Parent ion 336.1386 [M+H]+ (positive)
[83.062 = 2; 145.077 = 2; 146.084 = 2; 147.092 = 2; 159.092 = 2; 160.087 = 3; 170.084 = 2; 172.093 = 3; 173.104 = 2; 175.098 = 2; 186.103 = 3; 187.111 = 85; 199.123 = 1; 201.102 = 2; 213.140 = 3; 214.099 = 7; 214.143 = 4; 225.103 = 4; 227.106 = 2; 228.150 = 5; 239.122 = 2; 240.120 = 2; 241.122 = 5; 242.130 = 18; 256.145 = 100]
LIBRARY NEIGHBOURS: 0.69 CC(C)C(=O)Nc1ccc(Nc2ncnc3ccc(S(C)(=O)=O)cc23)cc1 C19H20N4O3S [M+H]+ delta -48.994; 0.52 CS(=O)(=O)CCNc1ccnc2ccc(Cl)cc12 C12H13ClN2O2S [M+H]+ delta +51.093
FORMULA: C16H21N3O3S
FRAGMENTS: 256.145 C15H18N3O+, 242.130 C14H16N3O+, 228.150 C14H18N3+, 225.103 C14H13N2O+, 214.099 C12H12N3O+, 186.103 C11H12N3+
GROUPS: amide, sulfone, benzene ring, pyrazole
SMILES: Cc1cc(C)n(-c2cccc(NC(=O)C(C)(C)S(C)(=O)=O)c2)n1
INSTRUMENT: Bruker timsTOF Pro 2
COLLISION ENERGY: 40 eV
CCS: 185.5
